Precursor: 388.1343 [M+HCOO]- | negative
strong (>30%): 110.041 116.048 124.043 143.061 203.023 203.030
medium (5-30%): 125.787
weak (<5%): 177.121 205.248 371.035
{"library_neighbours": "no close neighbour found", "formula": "C15H22FN3O3S", "fragments": "203.030 C7H8FN2O2S-, 110.041 C6H5FN-", "smiles": "CNS(=O)(=O)c1ccc(N2CCCC(CC(N)=O)CC2)c(F)c1", "instrument": "Bruker timsTOF Pro 2", "collision_energy": "60 eV", "ccs": "180.8"}
